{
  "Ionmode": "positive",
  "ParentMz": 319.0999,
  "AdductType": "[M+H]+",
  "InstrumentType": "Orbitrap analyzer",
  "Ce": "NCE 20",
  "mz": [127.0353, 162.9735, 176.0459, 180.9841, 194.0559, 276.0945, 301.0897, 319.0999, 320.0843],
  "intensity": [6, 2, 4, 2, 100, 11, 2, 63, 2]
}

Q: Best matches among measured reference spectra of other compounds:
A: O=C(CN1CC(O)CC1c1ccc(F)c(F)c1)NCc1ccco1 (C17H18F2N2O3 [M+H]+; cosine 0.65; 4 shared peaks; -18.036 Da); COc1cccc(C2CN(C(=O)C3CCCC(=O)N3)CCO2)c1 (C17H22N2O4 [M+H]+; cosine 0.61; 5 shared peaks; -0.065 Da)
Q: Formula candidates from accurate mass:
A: C15H12F2N4O2 (-0.7 ppm), C10H13ClF2N8 (+2.0 ppm), C14H16F2O6 (+3.5 ppm), C12H18F4O3S (+4.2 ppm), C19H20Cl2 (-5.0 ppm); 37 CHNOPSFCl formulas within 5 ppm
Q: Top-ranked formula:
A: C15H12F2N4O2
Q: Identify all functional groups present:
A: amide, methoxy, benzene ring, imidazole, aryl fluoride
Q: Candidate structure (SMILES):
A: COc1ccc2nc(C(=O)NCc3cc(F)ccc3F)cn2n1
Q: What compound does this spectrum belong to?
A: N-[(2,5-DIFLUOROPHENYL)METHYL]-6-METHOXYIMIDAZO[1,2-B]PYRIDAZINE-2-CARBOXAMIDE
